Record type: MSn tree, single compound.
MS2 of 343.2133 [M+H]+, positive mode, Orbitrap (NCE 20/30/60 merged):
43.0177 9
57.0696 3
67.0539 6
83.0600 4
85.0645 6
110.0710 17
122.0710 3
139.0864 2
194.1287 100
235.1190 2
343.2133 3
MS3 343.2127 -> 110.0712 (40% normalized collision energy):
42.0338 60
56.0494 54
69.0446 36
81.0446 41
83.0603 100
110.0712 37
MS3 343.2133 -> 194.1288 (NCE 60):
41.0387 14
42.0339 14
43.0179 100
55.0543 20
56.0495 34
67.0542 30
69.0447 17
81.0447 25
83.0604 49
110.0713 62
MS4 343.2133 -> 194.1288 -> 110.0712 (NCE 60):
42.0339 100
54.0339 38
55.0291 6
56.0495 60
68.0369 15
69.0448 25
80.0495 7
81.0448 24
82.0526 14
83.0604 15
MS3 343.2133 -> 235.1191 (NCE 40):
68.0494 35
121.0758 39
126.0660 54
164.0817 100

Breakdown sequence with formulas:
C19H27N4O2+ -(C14H19NO2)-> C5H8N3+
C19H27N4O2+ -(C9H11NO)-> C10H16N3O+ -(C5H8O)-> C5H8N3+
C19H27N4O2+ -(C8H12)-> C11H15N4O2+
Based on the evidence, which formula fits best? C19H26N4O2
Canonical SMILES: Cc1ccc(NC(=O)C(C)Nc2cnn(CC3CCCO3)c2)cc1C
